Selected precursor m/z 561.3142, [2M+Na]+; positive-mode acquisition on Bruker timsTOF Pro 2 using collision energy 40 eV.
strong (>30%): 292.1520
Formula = C14H23NO4
Precursor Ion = C28H46N2NaO8+
